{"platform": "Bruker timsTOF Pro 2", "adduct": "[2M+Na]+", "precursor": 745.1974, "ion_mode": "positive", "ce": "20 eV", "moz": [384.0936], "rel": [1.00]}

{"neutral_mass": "361.1038", "formula": "C18H14F3N3O2", "precursor_ion": "C36H28F6N6NaO4+"}
